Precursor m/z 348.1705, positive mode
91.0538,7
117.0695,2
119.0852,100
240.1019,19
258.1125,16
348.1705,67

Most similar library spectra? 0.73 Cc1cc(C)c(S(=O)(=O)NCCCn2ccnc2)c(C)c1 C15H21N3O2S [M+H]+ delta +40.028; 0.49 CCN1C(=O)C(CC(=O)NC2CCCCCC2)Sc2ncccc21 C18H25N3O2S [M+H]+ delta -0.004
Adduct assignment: [M+H]+
What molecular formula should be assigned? C21H21N3O2
What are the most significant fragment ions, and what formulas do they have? 240.1019 C15H14NO2+; 119.0852 C9H11+; 91.0538 C7H7+
Output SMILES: Cc1ccc(C)c(Cn2cccc(C(=O)Nc3cccc(C)n3)c2=O)c1
Which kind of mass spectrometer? Orbitrap ID-X
CE: merged NCE 20/30/45/60
